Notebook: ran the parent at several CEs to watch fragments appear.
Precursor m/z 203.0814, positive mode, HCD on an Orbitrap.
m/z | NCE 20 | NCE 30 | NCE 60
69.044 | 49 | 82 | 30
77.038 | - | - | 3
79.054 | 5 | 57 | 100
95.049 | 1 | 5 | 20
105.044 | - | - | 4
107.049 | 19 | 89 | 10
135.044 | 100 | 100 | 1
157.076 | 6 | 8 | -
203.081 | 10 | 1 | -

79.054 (C6H7+) becomes the base peak at high energy, while 135.044 (C8H7O2+) holds that role at low energy.
- Precursor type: [M+H]+
- Exercise: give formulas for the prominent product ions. 135.044 C8H7O2+; 107.049 C7H7O+; 79.054 C6H7+; 69.044 C3H5N2+
- Formula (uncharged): C11H10N2O2
- Structure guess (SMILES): O=C(O)C(c1ccccc1)n1cccn1
- What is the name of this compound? 2-phenyl-2-(1H-pyrazol-1-yl)acetic acid
